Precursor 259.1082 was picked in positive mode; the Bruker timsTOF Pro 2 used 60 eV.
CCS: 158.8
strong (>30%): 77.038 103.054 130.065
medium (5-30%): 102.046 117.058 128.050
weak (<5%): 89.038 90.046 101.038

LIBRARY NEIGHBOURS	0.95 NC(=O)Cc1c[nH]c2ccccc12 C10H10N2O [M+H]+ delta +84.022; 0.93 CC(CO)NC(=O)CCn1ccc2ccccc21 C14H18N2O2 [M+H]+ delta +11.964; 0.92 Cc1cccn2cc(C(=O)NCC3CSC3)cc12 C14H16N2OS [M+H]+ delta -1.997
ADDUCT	[M+H]+
NEUTRAL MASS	258.1004
FORMULA	C14H14N2O3
FRAGMENTS	130.065 C9H8N+, 128.050 C9H6N+, 117.058 C8H7N+, 77.038 C6H5+
SMILES	O=C(O)C1CN(C(=O)Cn2ccc3ccccc32)C1
NAME	1-[2-(1H-indol-1-yl)acetyl]azetidine-3-carboxylic acid
